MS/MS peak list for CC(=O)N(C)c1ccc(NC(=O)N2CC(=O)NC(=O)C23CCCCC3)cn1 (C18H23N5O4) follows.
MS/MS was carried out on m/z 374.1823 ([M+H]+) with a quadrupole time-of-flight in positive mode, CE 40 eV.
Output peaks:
110.0970=42 [C7H12N+] 150.0669=42 [C7H8N3O+] 155.1185=16 [C8H15N2O+] 192.0773=9 [C9H10N3O2+] 233.1046=8 [C11H13N4O2+] 287.1508=70 [C15H19N4O2+]
329.1612=26 [C17H21N4O3+] 332.1725=100 [C16H22N5O3+]
Ion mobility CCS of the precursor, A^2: 192.8
